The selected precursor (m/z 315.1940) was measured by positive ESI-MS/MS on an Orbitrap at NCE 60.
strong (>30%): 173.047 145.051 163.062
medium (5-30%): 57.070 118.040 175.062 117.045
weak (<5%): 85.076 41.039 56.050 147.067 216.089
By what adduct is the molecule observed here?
[M+H]+
Identify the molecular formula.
C16H22N6O
Diagnostic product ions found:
57.070 = butyl cation
Elucidated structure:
CC(C)(C)N1CCN(C(=O)c2ccc(-c3nc[nH]n3)nc2)CC1
